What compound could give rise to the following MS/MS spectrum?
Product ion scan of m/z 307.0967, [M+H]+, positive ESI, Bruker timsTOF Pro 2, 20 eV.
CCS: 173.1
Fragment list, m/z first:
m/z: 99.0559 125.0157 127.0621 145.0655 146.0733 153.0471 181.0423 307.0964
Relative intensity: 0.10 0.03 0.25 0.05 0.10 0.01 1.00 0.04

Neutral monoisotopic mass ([M+H]+): 307.0967 - 1.0073 = 306.0894 Da
Accurate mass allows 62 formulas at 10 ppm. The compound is C14H15ClN4O2 (+3.5 ppm, 9 rings plus double bonds).
Interpreting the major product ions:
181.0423 C10H10ClO+, loss of C4H6N4O
145.0655 C10H9O+, loss of C4H7ClN4O
127.0621 C4H7N4O+, loss of C10H9ClO
Here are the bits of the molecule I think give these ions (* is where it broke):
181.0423 *C1CCCOc2c(Cl)cccc21
145.0655 *c1cccc2c1OCCCC2*
127.0621 *NC(=O)Cn1ccnn1
Formula C14H15ClN4O2 - structure O=C(Cn1ccnn1)NC1CCCOc2c(Cl)cccc21.
